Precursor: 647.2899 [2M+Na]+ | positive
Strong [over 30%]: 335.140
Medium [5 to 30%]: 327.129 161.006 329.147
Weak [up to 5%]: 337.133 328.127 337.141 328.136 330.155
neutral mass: 312.1508
formula: C15H24N2O3S
instrument: Bruker timsTOF Pro 2
collision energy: 20/40/60 eV combined
ccs: 251.8
